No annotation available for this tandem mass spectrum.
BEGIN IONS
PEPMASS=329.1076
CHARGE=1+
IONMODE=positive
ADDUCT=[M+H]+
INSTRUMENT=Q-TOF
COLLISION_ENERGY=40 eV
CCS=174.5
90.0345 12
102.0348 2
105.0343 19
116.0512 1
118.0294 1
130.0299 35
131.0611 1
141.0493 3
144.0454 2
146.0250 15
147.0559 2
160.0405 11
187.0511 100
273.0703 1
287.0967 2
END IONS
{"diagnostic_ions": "105.0343 = benzoyl", "formula": "C16H16N4O2S", "rdbe": "11", "groups": "amide, benzene ring, thiazole", "smiles": "CCc1nc(NC(=O)c2ccccc2-c2nnc(C)o2)sc1C", "name": "N-(4-ethyl-5-methyl-1,3-thiazol-2-yl)-2-(5-methyl-1,3,4-oxadiazol-2-yl)benzamide"}
